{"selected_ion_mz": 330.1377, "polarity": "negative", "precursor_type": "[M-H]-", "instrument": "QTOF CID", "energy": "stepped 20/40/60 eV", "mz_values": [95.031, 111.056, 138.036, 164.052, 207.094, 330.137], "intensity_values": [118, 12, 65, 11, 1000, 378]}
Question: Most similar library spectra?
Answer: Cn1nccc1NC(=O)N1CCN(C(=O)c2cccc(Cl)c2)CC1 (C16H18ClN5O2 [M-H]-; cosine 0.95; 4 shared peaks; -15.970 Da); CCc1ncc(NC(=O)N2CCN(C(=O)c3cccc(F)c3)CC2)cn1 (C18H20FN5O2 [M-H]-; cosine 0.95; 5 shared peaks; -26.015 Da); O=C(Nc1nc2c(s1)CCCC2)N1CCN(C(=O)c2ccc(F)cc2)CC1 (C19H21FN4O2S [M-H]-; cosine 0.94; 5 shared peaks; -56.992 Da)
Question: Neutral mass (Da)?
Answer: 331.1445
Question: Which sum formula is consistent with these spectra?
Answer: C16H18FN5O2
Question: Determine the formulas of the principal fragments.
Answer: 207.094 C11H12FN2O-, 138.036 C7H5FNO-, 95.031 C6H4F-
Question: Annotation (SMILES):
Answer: Cn1nccc1NC(=O)N1CCN(C(=O)c2ccc(F)cc2)CC1
Question: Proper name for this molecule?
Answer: 4-(4-fluorobenzoyl)-N-(1-methyl-1H-pyrazol-5-yl)piperazine-1-carboxamide
